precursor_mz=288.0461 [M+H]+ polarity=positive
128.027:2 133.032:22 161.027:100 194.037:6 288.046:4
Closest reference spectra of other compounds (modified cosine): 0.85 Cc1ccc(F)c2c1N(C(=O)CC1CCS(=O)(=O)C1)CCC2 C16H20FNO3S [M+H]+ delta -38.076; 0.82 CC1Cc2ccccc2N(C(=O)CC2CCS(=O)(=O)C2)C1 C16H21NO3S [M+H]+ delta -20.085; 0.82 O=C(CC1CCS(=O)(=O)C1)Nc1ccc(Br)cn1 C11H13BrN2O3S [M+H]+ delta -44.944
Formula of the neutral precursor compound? C12H14ClNO3S
Deduced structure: O=C(CC1CCS(=O)(=O)C1)Nc1cccc(Cl)c1
Instrument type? Bruker timsTOF Pro 2
Which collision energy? 20 eV
CCS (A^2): 164.7
